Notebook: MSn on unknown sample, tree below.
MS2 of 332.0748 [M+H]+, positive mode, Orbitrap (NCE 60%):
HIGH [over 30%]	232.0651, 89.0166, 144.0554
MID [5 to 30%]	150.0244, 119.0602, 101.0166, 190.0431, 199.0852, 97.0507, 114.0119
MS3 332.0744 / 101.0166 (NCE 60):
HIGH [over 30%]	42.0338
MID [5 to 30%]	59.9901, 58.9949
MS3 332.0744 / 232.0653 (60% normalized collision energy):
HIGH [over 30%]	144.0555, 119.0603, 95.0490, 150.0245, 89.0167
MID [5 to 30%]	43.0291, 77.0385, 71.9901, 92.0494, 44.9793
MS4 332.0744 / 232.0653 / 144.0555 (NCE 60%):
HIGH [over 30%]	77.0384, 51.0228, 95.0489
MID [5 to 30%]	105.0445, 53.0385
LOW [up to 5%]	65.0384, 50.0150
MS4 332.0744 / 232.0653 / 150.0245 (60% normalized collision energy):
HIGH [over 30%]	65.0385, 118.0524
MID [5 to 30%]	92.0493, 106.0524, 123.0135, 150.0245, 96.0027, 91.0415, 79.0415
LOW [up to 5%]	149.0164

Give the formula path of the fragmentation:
C13H14N7S2+, minus C10H9N5S gives C3H5N2S+
C13H14N7S2+, minus C3H4N2S gives C10H10N5S+
FORMULA: C13H13N7S2
SMILES: Cc1nnc(SCc2nc(N)nc(Nc3ccccc3)n2)s1
